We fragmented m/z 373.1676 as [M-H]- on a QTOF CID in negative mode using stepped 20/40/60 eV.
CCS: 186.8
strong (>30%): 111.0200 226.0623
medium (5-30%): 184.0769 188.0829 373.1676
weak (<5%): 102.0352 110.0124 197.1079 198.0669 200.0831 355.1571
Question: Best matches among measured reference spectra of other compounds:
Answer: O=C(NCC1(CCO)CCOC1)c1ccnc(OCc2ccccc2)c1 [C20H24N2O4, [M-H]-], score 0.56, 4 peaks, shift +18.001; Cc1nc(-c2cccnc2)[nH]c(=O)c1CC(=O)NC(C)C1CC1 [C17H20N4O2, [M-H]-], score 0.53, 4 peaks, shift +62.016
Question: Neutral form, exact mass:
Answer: 374.1743
Question: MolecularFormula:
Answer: C22H22N4O2
Question: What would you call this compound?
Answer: N-[(3-cyanophenyl)methyl]-2-{12-oxo-10,13-diazatricyclo[7.4.1.0,5,14]tetradeca-1,3,5(14)-trien-10-yl}acetamide
Question: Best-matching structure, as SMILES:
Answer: N#Cc1cccc(CNC(=O)CN2CC(=O)Nc3cccc4c3C2CCC4)c1
